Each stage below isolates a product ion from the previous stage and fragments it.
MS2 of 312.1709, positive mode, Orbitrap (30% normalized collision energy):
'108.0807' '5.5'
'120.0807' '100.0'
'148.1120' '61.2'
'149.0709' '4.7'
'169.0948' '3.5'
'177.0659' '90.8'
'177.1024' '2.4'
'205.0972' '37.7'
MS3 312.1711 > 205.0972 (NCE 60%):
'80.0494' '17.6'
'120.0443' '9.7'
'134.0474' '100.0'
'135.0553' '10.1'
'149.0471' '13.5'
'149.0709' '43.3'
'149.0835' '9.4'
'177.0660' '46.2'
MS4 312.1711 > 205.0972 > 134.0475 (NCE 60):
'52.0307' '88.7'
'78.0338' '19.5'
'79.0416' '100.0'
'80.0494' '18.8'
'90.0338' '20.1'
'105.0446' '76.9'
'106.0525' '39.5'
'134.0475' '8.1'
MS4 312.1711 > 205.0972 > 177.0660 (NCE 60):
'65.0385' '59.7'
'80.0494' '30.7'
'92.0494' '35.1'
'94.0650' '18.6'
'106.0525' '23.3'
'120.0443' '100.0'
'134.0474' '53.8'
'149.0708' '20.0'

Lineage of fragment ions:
C18H22N3O2+ -(C7H9N)-> C11H13N2O2+ -(C4H7O)-> C7H6N2O+
C18H22N3O2+ -(C7H9N)-> C11H13N2O2+ -(C2H4)-> C9H9N2O2+
1. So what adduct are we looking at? [M+H]+
2. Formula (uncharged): C18H21N3O2
3. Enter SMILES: CN(CCCNc1cccc2c1NC(=O)CO2)c1ccccc1
